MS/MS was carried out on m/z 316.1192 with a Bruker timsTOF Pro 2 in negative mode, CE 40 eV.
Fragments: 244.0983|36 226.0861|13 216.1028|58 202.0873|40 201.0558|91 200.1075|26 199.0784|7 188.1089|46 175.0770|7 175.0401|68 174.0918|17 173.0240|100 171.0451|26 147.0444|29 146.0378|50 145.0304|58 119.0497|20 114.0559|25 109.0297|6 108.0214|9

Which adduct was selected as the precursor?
[M-H]-
Mass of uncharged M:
317.1263
MolecularFormula:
C17H19NO5
Annotate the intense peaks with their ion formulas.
216.1028 C13H14NO2-; 202.0873 C12H12NO2-; 201.0558 C12H9O3-; 188.1089 C12H14NO-; 175.0401 C10H7O3-; 173.0240 C10H5O3-; 146.0378 C9H6O2-; 145.0304 C9H5O2-
Which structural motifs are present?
carboxylic acid; amide; benzene ring; pyrrolidine
Canonical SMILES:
O=C(O)C1CCCN1C(=O)C1CC1c1ccc2c(c1)OCCO2
